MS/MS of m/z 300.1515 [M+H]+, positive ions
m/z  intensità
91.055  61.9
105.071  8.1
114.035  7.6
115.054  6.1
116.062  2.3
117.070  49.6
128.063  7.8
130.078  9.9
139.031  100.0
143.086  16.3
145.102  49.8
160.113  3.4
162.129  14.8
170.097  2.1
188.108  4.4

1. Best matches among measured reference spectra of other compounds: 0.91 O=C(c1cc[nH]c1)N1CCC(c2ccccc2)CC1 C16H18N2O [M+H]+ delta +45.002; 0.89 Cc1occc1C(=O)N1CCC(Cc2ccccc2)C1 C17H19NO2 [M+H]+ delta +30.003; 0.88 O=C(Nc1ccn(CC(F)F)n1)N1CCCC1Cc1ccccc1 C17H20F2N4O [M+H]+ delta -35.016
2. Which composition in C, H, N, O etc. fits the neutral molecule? C17H18FN3O
3. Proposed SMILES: O=C(Nc1ccncc1F)N1CCC(Cc2ccccc2)C1
4. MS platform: Bruker timsTOF Pro 2
5. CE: 40 eV
6. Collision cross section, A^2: 175.9
